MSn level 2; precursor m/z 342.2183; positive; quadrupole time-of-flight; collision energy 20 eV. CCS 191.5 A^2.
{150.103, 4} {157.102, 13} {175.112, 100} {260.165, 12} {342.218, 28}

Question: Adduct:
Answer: [M+H]+
Question: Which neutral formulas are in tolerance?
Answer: C14H33Cl2N5 (-0.8 ppm), C20H27N3O2 (+2.0 ppm), C10H25F2N9O2 (+3.2 ppm), C12H32ClN7S (-5.3 ppm); 30 CHNOPSFCl formulas within 10 ppm
Question: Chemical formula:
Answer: C20H27N3O2
Question: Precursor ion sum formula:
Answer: C20H28N3O2+
Question: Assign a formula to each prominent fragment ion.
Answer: 260.165 C16H22NO2+, 175.112 C12H15O+, 157.102 C12H13+
Question: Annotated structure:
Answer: CCC(C)(C)c1ccccc1C(=O)NC1CCOC1c1cnn(C)c1
